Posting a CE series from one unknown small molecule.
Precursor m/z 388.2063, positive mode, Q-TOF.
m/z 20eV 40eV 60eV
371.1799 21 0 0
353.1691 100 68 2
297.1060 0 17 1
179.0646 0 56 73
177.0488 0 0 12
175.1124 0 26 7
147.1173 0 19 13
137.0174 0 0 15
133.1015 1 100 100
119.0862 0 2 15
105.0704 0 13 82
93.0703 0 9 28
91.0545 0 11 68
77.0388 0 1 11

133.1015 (C10H13+) becomes the base peak at high energy, while 353.1691 (C21H25N2OS+) holds that role at low energy.
ADDUCT: [M+NH4]+
FORMULA: C21H26N2O2S
SMILES: N#Cc1c(NC(=O)CC23CC4CC(CC(O)(C4)C2)C3)sc2c1CCCC2
